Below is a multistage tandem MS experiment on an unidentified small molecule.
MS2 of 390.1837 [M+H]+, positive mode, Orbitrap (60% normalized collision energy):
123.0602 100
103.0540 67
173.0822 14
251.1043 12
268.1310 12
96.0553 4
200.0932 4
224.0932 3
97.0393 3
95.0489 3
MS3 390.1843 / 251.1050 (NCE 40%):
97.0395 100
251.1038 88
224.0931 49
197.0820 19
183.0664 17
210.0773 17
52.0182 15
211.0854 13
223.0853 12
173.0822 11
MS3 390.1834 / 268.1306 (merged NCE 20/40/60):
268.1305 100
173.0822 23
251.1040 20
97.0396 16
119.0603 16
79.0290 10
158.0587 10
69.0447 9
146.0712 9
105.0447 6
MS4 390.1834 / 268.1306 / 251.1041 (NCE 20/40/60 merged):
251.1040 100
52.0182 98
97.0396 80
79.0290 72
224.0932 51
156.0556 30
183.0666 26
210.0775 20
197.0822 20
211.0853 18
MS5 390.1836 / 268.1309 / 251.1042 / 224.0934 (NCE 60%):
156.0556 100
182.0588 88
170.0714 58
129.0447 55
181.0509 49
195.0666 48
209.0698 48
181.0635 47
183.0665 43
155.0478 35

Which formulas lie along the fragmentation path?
C21H21FN7+, minus C8H10FN gives C13H11N6+
C21H21FN7+, minus C8H7F gives C13H14N7+, minus H3N gives C13H11N6+, minus CHN gives C12H10N5+
Identify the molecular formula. C21H20FN7. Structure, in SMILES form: CC(Nc1cc(-c2cnn(C)c2)cc(Nc2cnccn2)n1)c1ccc(F)cc1. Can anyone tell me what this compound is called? ilginatinib.
